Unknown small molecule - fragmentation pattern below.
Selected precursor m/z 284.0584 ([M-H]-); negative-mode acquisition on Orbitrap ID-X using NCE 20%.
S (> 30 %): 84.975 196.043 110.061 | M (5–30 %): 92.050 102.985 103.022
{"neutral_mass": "285.0671", "precursor_ion": "C12H14NO5S-", "fragments": "196.043 C9H10NO2S-; 110.061 C6H8NO-; 103.022 C4H7OS-; 102.985 C3H3O2S-; 84.975 C3HOS-", "formula": "C12H15NO5S", "rdbe": "6", "class": "Carboxylic acids and derivatives / Amino acids, peptides, and analogues", "groups": "carboxylic acid; lactam; alcohol; thioether", "name": "faropenem", "smiles": "C12SC(C3CCCO3)=C(C(=O)O)N1C(=O)C2C(C)O"}
